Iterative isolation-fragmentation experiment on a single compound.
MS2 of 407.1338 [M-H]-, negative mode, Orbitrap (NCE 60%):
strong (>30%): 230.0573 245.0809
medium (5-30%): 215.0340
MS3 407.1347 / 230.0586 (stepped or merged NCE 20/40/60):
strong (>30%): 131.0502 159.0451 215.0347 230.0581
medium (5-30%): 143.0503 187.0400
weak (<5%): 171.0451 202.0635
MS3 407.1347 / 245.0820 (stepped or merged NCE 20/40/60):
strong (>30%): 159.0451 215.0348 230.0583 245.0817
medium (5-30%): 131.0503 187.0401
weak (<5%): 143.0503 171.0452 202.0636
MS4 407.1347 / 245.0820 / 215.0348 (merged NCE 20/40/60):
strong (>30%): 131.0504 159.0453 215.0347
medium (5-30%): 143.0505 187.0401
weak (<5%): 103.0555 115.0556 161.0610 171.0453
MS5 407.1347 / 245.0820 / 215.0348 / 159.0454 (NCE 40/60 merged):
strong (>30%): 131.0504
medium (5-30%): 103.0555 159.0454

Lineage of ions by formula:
C20H23O9-, minus C7H13O5 gives C13H10O4-
C20H23O9-, minus C6H10O5 gives C14H13O4-, minus C2H6 gives C12H7O4-, minus C2O2 gives C10H7O2-
What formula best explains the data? C20H24O9. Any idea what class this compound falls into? Organic oxygen compounds > Organooxygen compounds. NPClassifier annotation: Polyketides / Naphthalenes / Naphthalenes and derivatives. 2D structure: COc1cc(OC2OC(CO)C(O)C(O)C2O)c2c(O)c(C(C)=O)c(C)cc2c1. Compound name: Torachrysone 8-O-Glucoside. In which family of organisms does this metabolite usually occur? Polygonaceae.
